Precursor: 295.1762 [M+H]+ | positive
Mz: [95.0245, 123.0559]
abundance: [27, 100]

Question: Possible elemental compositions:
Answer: C14H22N4O3 (-0.9 ppm), C12H21F3N4O (+7.4 ppm), C10H26N6S2 (+9.8 ppm); 15 CHNOPSFCl formulas within 10 ppm
Question: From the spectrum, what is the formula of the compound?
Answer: C14H22N4O3
Question: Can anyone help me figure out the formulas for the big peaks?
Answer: 123.0559 C6H7N2O+, 95.0245 C4H3N2O+
Question: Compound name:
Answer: 1-(1-ethyl-1H-pyrazole-4-carbonyl)-2-(methoxymethyl)-N-methylpyrrolidine-2-carboxamide
Question: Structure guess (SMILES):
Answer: c1c(C(=O)N2CCCC2(COC)C(=O)NC)cnn1CC
Question: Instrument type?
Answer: Bruker timsTOF Pro 2
Question: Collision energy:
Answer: 40 eV
Question: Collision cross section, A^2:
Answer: 167.1
